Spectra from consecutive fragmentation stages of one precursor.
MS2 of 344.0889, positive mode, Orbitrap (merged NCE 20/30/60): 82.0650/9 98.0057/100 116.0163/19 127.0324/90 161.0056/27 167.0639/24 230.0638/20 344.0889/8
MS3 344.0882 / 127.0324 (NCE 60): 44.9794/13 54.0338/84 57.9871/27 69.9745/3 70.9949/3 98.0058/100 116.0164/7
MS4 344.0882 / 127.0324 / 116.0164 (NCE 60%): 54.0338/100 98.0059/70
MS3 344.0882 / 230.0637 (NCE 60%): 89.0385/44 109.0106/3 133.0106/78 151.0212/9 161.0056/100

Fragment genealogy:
C17H18N3OS2+, minus C12H11NOS gives C5H7N2S+
C17H18N3OS2+, minus C4H6N2S gives C13H12NOS+
adduct	[M+H]+
formula	C17H17N3OS2
smiles	c1(C(=O)NCC2CCN2Cc2nccs2)csc2ccccc12
